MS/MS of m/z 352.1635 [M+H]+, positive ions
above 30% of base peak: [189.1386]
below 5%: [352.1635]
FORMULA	C18H20F3N3O
RDBE	9
SMILES	FC(F)(F)c1cccc(OCC2CCN(Cc3ccccn3)CC2)n1
INSTRUMENT	Orbitrap ID-X
COLLISION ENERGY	30% (normalized)
